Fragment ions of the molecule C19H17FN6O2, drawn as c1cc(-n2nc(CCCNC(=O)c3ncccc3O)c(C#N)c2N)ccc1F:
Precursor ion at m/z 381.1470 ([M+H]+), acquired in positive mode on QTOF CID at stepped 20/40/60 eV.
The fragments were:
strong (>30%): 243.105 381.148
medium (5-30%): 94.029 122.024 149.052 173.052 177.083 201.081 215.074 226.078 260.132
weak (<5%): 175.057 188.062 216.090
Collision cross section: 191.3
